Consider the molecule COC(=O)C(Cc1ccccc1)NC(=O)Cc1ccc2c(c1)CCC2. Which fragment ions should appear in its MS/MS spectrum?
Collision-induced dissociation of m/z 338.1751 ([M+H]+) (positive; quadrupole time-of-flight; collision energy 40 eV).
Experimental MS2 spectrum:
BIG PEAKS (over 30%): [120.0813 [C8H10N+]	131.0861 [C10H11+]]
MID-SIZE PEAKS (5 to 30%): [121.0761	103.0550 [C8H7+]	91.0548 [C7H7+]]
SMALL PEAKS (up to 5%): [180.1029 [C10H14NO2+]	116.0623 [C9H8+]]
CCS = 176.4
